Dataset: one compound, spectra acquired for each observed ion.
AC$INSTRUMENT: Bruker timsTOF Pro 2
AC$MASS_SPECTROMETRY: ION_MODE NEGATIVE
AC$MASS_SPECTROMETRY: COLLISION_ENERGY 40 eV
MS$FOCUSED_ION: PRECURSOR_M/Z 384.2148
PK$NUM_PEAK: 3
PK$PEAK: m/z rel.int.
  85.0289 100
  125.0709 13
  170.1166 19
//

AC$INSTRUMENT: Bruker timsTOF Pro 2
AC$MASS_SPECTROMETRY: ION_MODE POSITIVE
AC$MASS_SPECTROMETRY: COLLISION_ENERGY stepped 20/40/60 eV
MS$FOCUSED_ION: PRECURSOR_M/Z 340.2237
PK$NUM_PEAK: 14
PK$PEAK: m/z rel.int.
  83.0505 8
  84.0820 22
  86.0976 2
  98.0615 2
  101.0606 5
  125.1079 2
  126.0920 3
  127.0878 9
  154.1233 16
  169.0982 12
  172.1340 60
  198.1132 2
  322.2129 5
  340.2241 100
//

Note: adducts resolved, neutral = 339.2166 from 384.2148 as [M+HCOO]-, 339.2164 from 340.2237 as [M+H]+.
1. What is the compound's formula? C17H29N3O4
2. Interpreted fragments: from the [M+HCOO]- precursor, 125.0709 C6H9N2O-; 85.0289 C4H5O2-
3. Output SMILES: CC(=O)N1CCC(NC(=O)N2CC(C)(C)OC3(CCOC3)C2)CC1
